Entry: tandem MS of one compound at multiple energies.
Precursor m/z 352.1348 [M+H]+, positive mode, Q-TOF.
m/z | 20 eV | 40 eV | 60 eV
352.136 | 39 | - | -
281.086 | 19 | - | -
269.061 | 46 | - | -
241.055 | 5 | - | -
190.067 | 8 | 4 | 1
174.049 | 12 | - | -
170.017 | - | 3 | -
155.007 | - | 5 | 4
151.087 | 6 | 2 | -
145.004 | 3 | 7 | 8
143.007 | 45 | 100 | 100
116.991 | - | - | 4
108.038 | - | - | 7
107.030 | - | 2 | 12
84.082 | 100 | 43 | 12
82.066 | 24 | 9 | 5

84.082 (C5H10N+) dominates at low energy and 143.007 (C7H5ClF+) at high energy.
1. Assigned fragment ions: 269.061 C11H11ClFN4O+; 174.049 C8H10ClFN+; 143.007 C7H5ClF+; 107.030 C7H4F+; 84.082 C5H10N+; 82.066 C5H8N+
2. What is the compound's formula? C16H19ClFN5O
3. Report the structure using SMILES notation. CN(Cc1ccc(F)cc1Cl)C(=O)c1cn(C2CCNCC2)nn1
